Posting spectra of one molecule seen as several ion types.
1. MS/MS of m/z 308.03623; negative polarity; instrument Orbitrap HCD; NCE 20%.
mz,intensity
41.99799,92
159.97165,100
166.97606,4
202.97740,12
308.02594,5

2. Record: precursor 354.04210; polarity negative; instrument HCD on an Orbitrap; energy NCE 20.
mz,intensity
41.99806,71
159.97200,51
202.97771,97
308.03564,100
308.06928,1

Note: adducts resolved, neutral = 309.0435 from 308.03623 as [M-H]-, 309.0439 from 354.04210 as [M+HCOO]-.
{"formula": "C14H13Cl2N3O", "fragments": "from the [M+HCOO]- precursor, 308.03564 C14H12Cl2N3O-, 202.97771 C7H5Cl2N2O-, 159.97200 C6H4Cl2N-, 41.99806 CNO-", "smiles": "O=C(NCCc1ccncc1)Nc1ccc(Cl)c(Cl)c1", "name": "N-(3,4-dichlorophenyl)-N'-[2-(4-pyridinyl)ethyl]urea"}
